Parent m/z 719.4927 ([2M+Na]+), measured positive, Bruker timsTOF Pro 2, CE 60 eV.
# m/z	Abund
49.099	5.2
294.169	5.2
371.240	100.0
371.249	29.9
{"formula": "C19H32N4O2"}
